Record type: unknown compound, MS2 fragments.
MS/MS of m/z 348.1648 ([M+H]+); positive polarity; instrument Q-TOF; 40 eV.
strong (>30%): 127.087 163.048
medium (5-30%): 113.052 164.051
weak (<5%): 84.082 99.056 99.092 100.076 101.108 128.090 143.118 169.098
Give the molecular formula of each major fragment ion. 163.048 C6H6F3N2+; 127.087 C6H11N2O+; 101.108 C5H13N2+; 100.076 C5H10NO+; 84.082 C5H10N+
Formula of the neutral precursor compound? C14H20F3N5O2
Structure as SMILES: CC(=O)N1CCCN(C(=O)NC(c2cnn(C)c2)C(F)(F)F)CC1
